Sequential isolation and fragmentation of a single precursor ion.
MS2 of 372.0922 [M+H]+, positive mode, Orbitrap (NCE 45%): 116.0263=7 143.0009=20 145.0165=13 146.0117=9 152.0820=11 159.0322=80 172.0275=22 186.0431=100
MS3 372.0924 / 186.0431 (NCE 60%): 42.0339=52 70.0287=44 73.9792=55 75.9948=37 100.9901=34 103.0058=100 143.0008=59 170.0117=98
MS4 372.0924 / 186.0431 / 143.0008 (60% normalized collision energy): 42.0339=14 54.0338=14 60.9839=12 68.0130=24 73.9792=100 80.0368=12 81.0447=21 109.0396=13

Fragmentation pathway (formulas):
C16H17ClF2N3O3+, minus C9H8F2O2 gives C7H9ClN3O+, minus C2H5N gives C5H4ClN2O+
Predicted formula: C16H16ClF2N3O3. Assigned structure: COc1ncc(Cl)c(N2CCOC(c3ccc(OC(F)F)cc3)C2)n1.
